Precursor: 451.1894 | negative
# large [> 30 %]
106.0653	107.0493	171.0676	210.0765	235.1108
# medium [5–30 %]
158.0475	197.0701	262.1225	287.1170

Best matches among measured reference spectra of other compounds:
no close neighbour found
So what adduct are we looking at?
[M-H]-
What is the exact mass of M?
452.1961
Which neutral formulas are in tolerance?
C11H34ClN10O3PS (+1.0 ppm), C26H24N6O2 (+1.3 ppm), C18H34ClF4N2O2P (-3.5 ppm), C18H35ClF2O8 (-4.8 ppm); 104 CHNOPSFCl formulas within 5 ppm
MolecularFormula:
C26H24N6O2
PRECURSOR_FORMULA:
C26H23N6O2-
Peak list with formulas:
262.1225 C18H16NO-; 197.0701 C10H7N5-; 171.0676 C9H7N4-
Identify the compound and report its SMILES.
CC1=C(C(=O)Nc2ccccc2C)C(c2ccccc2OCc2ccccc2)n2nnnc2N1
MS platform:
Orbitrap ID-X
CE:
NCE 30
